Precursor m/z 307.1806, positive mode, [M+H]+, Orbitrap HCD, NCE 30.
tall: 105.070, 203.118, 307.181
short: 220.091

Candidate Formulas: C20H22N2O (+0.4 ppm), C12H24ClFN6 (-0.6 ppm), C12H23F5N2O (+0.9 ppm); 8 CHNOPSFCl formulas within 5 ppm
Formula: C20H22N2O
Fragments: 203.118 C12H15N2O+, 105.070 C8H9+
Smiles: CCCCc1nc2ccccc2c(=O)n1CCc1ccccc1
Name: 2-butyl-3-(2-phenylethyl)-4(3H)-quinazolinone
